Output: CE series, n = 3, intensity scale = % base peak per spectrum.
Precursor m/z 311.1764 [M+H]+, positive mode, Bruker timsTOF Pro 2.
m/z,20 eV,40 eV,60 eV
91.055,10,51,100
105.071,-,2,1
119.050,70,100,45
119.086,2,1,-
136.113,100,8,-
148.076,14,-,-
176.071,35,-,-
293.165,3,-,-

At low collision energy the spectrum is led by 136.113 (C9H14N+); at high energy, 91.055 (C7H7+) takes over.
Candidate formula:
C19H22N2O2
Structure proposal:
Cc1ccc(C(=O)NCC(=O)NCCCc2ccccc2)cc1
